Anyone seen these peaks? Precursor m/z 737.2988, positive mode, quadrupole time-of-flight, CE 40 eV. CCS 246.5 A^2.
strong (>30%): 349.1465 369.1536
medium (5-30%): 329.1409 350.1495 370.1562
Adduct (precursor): [2M+H]+. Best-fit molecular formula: C17H19F3N4O2. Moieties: amide, pyridine, imidazole, trifluoromethyl. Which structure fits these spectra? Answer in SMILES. CN(CC1CCc2nc(C(F)(F)F)cn2C1)C(=O)c1ccn(C)c(=O)c1.
